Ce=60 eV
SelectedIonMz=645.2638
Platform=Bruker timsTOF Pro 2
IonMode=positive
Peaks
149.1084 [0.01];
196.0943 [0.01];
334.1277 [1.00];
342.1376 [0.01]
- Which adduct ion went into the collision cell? [2M+Na]+
- What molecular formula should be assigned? C15H21NO6
- Which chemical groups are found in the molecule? carboxylic acid; amide; furan
- Top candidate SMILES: O1CCCC1COCC(=O)N(C)Cc1cc(C(=O)O)c(C)o1
- Compound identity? 2-methyl-5-({N-methyl-2-[(oxolan-2-yl)methoxy]acetamido}methyl)furan-3-carboxylic acid
